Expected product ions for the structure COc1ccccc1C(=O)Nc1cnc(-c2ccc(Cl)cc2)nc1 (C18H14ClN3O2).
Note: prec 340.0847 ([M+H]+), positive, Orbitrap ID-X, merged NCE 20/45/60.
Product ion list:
HIGH [> 30 %]: 340.0841 [C18H15ClN3O2+] 135.0440 [C8H7O2+]
MID [5–30 %]: 95.0493 [C6H7O+] 207.0321 325.0612 [C17H12ClN3O2+]
LOW [≤ 5 %]: 79.0542 [C6H7+] 105.0449 232.0279 [C11H7ClN3O+] 205.0406 121.0284 [C7H5O2+]
